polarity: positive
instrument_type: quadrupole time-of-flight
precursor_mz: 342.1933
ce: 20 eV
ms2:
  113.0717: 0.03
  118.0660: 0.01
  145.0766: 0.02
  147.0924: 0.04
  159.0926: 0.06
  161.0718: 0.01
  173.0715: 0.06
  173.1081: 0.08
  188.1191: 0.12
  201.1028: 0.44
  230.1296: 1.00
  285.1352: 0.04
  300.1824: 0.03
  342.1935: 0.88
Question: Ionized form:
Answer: [M+H]+
Question: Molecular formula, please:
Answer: C18H23N5O2
Question: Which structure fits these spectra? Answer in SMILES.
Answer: CC(C)c1noc(CNC2CC(=O)N(C3CC3)C2c2cccnc2)n1
